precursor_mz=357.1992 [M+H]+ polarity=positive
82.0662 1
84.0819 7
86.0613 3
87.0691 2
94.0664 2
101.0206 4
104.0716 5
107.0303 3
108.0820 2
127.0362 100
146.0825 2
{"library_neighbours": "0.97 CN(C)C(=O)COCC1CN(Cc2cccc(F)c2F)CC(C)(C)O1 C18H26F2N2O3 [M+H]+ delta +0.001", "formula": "C18H26F2N2O3", "precursor_ion": "C18H27F2N2O3+", "smiles": "CN(C)C(=O)COCC1CN(Cc2c(F)cccc2F)CC(C)(C)O1", "instrument": "Bruker timsTOF Pro 2", "collision_energy": "60 eV", "ccs": "180.2"}
